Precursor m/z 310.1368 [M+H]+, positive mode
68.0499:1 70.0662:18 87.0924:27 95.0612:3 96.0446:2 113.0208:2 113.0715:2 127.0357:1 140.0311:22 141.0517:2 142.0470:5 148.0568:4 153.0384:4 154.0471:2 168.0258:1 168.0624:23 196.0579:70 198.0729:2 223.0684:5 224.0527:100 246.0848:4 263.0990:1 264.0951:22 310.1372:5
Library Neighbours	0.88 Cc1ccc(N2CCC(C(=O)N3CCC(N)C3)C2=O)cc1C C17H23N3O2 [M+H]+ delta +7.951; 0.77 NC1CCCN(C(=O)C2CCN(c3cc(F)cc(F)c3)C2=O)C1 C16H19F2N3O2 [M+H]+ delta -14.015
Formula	C15H17F2N3O2
Precursor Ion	C15H18F2N3O2+
Fragments	224.0527 C11H8F2NO2+, 196.0579 C10H8F2NO+, 87.0924 C4H11N2+
Groups	amide; lactam; primary amine; benzene ring; pyrrolidine; aryl fluoride
Smiles	NC1CCN(C(=O)C2CCN(c3ccc(F)c(F)c3)C2=O)C1
Instrument	Bruker timsTOF Pro 2
Collision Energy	40 eV
Ccs	173.7
